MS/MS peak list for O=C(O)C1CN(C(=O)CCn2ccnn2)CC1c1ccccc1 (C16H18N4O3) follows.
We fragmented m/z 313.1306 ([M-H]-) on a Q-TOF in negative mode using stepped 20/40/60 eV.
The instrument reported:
strong (>30%): 313.1312 [C16H17N4O3-] 244.0982 [C14H14NO3-] 117.0706 [C9H9-]
medium (5-30%): 190.0876 [C11H12NO2-] 139.0625 [C5H7N4O-] 68.0266 [C2H2N3-]
weak (<5%): 269.1405 [C15H17N4O-] 115.0549 [C9H7-] 111.0562
